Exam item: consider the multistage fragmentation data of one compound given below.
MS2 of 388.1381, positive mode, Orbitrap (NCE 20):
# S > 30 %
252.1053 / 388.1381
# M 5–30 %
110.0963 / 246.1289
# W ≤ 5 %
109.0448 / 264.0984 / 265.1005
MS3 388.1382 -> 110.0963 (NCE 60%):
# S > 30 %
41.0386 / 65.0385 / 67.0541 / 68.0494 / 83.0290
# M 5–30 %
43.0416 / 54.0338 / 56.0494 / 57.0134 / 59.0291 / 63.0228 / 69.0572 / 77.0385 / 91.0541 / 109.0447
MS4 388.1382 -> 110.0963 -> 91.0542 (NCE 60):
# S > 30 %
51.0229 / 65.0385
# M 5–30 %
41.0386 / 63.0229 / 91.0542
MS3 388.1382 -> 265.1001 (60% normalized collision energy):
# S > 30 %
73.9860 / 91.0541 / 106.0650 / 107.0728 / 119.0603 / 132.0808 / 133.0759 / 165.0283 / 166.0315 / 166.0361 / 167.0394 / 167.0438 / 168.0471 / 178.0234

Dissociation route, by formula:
C21H23FNO3S+ -(C14H11FO3S)-> C7H12N+ -(H5N)-> C7H7+
{"adduct": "[M+H]+", "formula": "C21H22FNO3S", "smiles": "c1cc(CC(=O)N2C3CCC2CC(S(=O)(=O)c2ccccc2)C3)ccc1F"}
